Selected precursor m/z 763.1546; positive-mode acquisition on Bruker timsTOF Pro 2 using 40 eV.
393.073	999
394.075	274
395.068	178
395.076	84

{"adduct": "[2M+Na]+", "neutral_mass": "370.0821", "formula": "C16H19FN2O3S2", "precursor_ion": "C32H38F2N4NaO6S4+"}
